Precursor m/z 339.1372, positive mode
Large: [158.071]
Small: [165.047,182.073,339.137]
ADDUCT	[M+H]+
FORMULA	C19H19ClN4
PRECURSOR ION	C19H20ClN4+
GROUPS	secondary amine; benzene ring; aryl chloride
SMILES	n1cnc(C(NCC2(c3cccc(Cl)c3)CC2)c2ccccc2)[nH]1
INSTRUMENT	Orbitrap ID-X
COLLISION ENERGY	NCE 20
